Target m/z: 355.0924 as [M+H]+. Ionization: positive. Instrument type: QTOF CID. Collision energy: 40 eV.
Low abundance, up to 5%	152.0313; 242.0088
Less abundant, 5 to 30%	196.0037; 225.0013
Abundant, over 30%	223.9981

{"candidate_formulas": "C16H16F2N2O3S (+0.4 ppm), C10H12FN10O2P (-4.3 ppm), C15H24Cl2O3S (+7.9 ppm); 125 CHNOPSFCl formulas within 10 ppm", "formula": "C16H16F2N2O3S", "precursor_ion": "C16H17F2N2O3S+", "smiles": "O=C(NC1(CO)CCOCC1)c1csc(-c2c(F)cccc2F)n1"}
